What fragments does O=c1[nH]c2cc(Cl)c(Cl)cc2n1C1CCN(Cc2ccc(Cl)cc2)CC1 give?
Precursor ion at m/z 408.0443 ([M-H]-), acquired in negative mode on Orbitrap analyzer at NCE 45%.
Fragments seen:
m/z: 199.9544, height: 165
m/z: 200.9624, height: 1000
m/z: 226.9781, height: 59
m/z: 408.0447, height: 162
